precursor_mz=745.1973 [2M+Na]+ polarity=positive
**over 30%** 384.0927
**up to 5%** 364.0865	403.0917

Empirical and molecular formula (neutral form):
C18H14F3N3O2
Instrument:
Bruker timsTOF Pro 2
Which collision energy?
stepped 20/40/60 eV
CCS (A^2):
271.9
